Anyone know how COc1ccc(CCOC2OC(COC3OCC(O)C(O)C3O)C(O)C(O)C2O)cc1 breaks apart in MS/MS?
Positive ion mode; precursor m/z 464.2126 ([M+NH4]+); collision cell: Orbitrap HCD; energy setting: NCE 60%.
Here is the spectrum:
m/z 135.0803; intensity 100 / m/z 73.0282; intensity 71 / m/z 85.0281; intensity 56 / m/z 69.0332; intensity 33 / m/z 97.0282; intensity 32 / m/z 57.0333; intensity 19 / m/z 105.0696; intensity 19 / m/z 61.0282; intensity 16 /
m/z 45.0334; intensity 14 / m/z 55.0177; intensity 10 / m/z 115.0388; intensity 7 / m/z 127.0387; intensity 6 / m/z 81.0332; intensity 6 / m/z 109.0283; intensity 5 / m/z 71.0124; intensity 4 / m/z 43.0178; intensity 4
